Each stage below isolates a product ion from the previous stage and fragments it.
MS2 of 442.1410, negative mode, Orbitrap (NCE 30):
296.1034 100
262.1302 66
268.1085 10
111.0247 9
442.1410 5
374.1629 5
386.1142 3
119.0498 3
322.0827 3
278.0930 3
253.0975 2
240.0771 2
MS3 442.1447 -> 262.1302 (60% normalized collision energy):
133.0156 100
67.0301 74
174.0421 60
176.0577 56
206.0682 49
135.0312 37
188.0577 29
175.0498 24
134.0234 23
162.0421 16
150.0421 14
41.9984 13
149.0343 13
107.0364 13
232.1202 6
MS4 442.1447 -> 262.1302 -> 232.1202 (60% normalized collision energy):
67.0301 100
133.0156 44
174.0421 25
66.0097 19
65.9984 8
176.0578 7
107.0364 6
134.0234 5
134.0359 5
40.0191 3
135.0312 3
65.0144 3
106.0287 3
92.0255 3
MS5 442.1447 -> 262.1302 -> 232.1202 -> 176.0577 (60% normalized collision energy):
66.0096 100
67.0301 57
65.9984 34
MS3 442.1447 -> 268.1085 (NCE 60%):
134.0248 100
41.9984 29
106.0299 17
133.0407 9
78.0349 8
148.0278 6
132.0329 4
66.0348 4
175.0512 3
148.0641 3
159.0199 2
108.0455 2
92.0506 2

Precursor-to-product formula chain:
C25H20N3O5- -(C10H6O3)-> C15H14N3O2-
ADDUCT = [M-H]-
FORMULA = C25H21N3O5
SMILES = CC1Oc2ccc(NC(=O)c3cccc(NC(=O)C4Cc5ccccc5O4)c3)cc2NC1=O
